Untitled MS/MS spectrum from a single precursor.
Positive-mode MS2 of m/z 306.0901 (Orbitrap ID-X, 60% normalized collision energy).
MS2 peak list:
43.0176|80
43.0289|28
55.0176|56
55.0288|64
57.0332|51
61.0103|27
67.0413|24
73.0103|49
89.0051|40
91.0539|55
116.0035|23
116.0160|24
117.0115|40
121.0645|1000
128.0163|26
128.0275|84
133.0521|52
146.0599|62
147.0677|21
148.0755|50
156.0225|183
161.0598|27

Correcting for [M+H]+, the parent compound comes out at 306.0901 - 1.0073 = 305.0828 Da.
With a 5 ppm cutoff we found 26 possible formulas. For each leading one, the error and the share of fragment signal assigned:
C9H16ClN7OS +0.9 ppm, 100%
C8H16N7O2PS +1.5 ppm, 100%
C14H15N3O3S -1.9 ppm, 100%
Coverage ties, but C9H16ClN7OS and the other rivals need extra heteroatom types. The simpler C14H15N3O3S is right (-1.9 ppm; RDBE 9).
With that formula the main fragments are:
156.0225 C5H6N3OS+, loss of C9H10O2
128.0275 C4H6N3S+, loss of C10H10O3
121.0645 C8H9O+, loss of C6H7N3O2S; methoxybenzyl
55.0176 C3H3O+, loss of C11H13N3O2S
43.0176 C2H3O+, loss of C12H13N3O2S
Note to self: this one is COc1ccc(Cc2n[nH]c(SCC(C)=O)nc2=O)cc1, C14H15N3O3S.
